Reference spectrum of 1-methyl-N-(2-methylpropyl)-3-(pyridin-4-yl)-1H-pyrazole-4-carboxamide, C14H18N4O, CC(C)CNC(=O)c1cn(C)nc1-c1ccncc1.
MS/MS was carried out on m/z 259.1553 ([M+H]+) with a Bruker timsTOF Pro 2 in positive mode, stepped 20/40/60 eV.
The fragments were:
over 30%: 259.157 / 159.080
5 to 30%: 116.050 / 186.067 / 158.072 / 188.083 / 144.056 / 89.039
up to 5%: 203.094 / 201.078 / 105.045 / 131.063
